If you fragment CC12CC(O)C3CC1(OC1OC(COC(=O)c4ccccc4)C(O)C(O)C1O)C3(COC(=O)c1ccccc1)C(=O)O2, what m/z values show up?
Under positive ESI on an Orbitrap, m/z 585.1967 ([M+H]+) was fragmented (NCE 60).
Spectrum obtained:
105.0332/1.000 [C7H5O+],
95.0489/0.146 [C6H7O+],
133.0647/0.093 [C9H9O+],
81.0332/0.081 [C5H5O+],
105.0696/0.067 [C8H9+],
121.0647/0.058 [C8H9O+],
151.0753/0.050 [C9H11O2+],
123.0802/0.043 [C8H11O+],
97.0282/0.037 [C5H5O2+],
79.0539/0.034 [C6H7+],
77.0383/0.034 [C6H5+],
69.0332/0.034 [C4H5O+],
53.0383/0.030 [C4H5+],
85.0281/0.028 [C4H5O2+],
123.0439/0.026 [C7H7O2+],
109.0282/0.024 [C6H5O2+]
